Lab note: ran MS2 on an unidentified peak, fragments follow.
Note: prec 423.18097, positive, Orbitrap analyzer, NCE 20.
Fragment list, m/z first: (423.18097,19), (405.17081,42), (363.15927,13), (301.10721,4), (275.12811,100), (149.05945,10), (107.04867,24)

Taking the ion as [M+H]+, the neutral mass is 423.18097 - 1.0073 = 422.1737 Da.
Only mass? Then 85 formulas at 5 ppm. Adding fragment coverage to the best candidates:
C22H27FO7 -0.9 ppm, 100%
C26H22N4O2 -1.4 ppm, 100%
C25H26O6 +1.8 ppm, 100%
Fragment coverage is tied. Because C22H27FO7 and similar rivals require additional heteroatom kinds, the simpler C25H26O6 is chosen (+1.8 ppm; RDBE 13).
Key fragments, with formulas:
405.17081 C25H25O5+, loss of water (H2O)
363.15927 C23H23O4+, loss of acetic acid (C2H4O2)
301.10721 C17H17O5+, loss of C8H10O
275.12811 C16H19O4+, loss of C9H8O2
149.05945 C9H9O2+, loss of C16H18O4
The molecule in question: 3-[(7S,8S)-5-hydroxy-2,2,7,8-tetramethyl-6-oxo-7,8-dihydropyrano[3,2-g]chromen-10-yl]-3-phenylpropanoic acid (C25H26O6), SMILES O=C1c2c(O)c3c(c(C(CC(=O)O)c4ccccc4)c2OC(C)C1C)OC(C)(C)C=C3.
Isomers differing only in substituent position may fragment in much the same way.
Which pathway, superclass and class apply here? Shikimates and Phenylpropanoids / Coumarins
